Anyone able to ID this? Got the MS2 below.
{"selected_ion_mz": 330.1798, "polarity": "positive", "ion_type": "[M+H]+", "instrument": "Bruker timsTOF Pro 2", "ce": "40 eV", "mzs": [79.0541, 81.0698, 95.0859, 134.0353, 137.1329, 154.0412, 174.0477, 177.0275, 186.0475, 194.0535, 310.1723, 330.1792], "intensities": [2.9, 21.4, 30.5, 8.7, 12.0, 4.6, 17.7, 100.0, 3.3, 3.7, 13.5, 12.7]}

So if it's [M+H]+, the molecule itself is 330.1798 - 1.0073 = 329.1725 Da.
For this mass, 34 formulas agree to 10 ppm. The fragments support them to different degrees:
C18H26ClF2N +1.0 ppm, 96%
C16H22F3N3O +3.1 ppm, 100%
C14H19N9O +3.8 ppm, 84%
m/z 134.0353: C6H4N3O+ (C16H22F3N3O); unassigned (C18H26ClF2N).
Most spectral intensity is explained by C16H22F3N3O; it sits at +3.1 ppm with RDBE 6.
Fragment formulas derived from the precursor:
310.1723 C16H22F2N3O+, loss of hydrogen fluoride (FH)
177.0275 C6H4F3N2O+, loss of C10H19N
174.0477 C6H6F2N3O+, loss of C10H17F
137.1329 C10H17+, loss of C6H6F3N3O
134.0353 C6H4N3O+, loss of C10H19F3
95.0859 C7H11+, loss of C9H12F3N3O
81.0698 C6H9+, loss of C10H14F3N3O
Interpreted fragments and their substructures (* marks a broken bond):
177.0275 *C(=O)c1cnn(C)c1C(F)(F)F
137.1329 *CC1(C)CC(*)CC(C)(C)C1
So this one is 1,3,3-trimethyl-6-[1-methyl-5-(trifluoromethyl)-1H-pyrazole-4-carbonyl]-6-azabicyclo[3.2.1]octane, C16H22F3N3O, with SMILES CC12CC(CC(C)(C)C1)N(C(=O)c1cnn(C)c1C(F)(F)F)C2.
Why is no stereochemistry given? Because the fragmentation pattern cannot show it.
